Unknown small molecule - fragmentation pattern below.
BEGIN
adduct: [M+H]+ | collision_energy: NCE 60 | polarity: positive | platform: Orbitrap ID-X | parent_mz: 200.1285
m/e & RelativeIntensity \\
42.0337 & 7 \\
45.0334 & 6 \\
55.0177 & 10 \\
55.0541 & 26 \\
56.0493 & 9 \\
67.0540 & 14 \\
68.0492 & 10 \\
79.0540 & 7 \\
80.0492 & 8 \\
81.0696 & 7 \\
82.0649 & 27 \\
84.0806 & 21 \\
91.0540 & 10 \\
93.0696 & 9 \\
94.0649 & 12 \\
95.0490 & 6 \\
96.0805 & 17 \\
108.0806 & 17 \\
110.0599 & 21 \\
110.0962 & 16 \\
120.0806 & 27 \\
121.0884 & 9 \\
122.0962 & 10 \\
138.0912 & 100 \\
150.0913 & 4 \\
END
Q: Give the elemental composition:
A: C10H17NO3
Q: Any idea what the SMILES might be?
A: COCC1(CO)C(=O)C2CCN1CC2
